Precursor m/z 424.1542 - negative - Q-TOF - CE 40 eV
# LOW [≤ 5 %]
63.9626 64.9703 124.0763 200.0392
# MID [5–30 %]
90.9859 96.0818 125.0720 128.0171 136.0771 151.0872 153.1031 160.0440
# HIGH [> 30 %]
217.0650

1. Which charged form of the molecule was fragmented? [M+HCOO]-
2. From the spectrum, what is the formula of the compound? C18H25N3O4S
3. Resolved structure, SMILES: CNC(=O)C1CCS(=O)(=O)C12CN(C(=O)NCCc1cccc(C)c1)C2
